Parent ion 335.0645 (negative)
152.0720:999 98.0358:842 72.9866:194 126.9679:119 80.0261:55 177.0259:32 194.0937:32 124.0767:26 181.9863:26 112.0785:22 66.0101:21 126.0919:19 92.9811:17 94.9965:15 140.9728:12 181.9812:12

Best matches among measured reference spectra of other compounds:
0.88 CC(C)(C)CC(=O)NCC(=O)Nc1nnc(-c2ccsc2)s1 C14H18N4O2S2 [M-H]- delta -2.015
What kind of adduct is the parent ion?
[M-H]-
exact_mass_neutral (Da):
336.0715
State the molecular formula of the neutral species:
C14H16N4O2S2
Fragment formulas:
152.0720 C8H10NO2-
In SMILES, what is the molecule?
c1(NC(=O)CNC(=O)C2CCCC2)nnc(-c2ccsc2)s1
Instrument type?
Bruker timsTOF Pro 2
Which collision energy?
60 eV
CCS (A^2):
186.7
